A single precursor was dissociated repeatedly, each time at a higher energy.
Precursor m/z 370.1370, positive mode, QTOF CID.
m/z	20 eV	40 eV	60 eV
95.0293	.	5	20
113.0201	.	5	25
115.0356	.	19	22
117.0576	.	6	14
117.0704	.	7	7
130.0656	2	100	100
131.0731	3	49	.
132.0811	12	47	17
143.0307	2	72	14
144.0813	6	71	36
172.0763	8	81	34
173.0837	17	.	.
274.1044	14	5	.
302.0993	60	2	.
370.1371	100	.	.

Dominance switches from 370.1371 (C20H18F2N3O2+) to 130.0656 (C9H8N+) across the collision energy range.
Question: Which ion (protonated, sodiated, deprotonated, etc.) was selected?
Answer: [M+H]+
Question: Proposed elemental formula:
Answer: C20H17F2N3O2
Question: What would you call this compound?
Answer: 2-(2,4-difluorophenoxy)-1-[3-(1H-pyrazol-1-yl)-1,2,3,4-tetrahydroquinolin-1-yl]ethan-1-one
Question: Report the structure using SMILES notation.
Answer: O=C(COc1ccc(F)cc1F)N1CC(n2cccn2)Cc2ccccc21
